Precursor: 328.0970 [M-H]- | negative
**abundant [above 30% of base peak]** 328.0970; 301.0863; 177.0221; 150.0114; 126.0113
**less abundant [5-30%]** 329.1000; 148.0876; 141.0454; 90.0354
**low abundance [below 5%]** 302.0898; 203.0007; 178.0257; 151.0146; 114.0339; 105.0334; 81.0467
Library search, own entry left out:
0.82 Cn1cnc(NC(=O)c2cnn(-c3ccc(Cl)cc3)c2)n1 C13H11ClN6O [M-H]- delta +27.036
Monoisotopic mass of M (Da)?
329.1043
Molecular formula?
C16H16ClN5O
Assign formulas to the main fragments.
177.0221 C9H6ClN2-, 141.0454 C9H5N2-, 90.0354 C6H4N-
How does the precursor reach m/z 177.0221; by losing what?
C7H9N3O
Tentative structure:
CCCn1cc(NC(=O)c2cnn(-c3ccccc3Cl)c2)cn1
Identity:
1-(2-chlorophenyl)-N-(1-propyl-1H-pyrazol-4-yl)-1H-pyrazole-4-carboxamide
MS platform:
Bruker timsTOF Pro 2
Energy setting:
20/40/60 eV combined
Collision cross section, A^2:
187.7
